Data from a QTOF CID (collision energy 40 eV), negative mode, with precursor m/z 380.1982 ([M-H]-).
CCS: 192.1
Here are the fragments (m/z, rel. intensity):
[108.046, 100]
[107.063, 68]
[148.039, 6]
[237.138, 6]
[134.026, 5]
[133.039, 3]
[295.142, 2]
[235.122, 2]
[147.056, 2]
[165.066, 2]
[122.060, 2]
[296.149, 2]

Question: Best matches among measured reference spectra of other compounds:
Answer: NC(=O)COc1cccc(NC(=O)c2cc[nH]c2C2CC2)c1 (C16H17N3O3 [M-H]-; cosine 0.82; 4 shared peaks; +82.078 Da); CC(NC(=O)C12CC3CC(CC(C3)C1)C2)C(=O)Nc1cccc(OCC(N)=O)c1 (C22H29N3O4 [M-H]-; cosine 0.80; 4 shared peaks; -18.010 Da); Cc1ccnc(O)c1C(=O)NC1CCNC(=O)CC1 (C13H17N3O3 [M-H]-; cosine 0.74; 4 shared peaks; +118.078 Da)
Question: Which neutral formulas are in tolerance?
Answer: C22H27N3O3 (+0.6 ppm), C15H27N9OS (-1.2 ppm), C17H27F4N3O2 (+4.0 ppm), C19H28F5NO (-9.5 ppm); 50 CHNOPSFCl formulas within 10 ppm
Question: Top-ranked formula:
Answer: C22H27N3O3
Question: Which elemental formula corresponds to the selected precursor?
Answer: C22H26N3O3-
Question: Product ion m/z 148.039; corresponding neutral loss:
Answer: C14H20N2O
Question: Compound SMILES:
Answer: CCCNC(=O)Nc1cccc(OCC(=O)NC2CCCc3ccccc32)c1
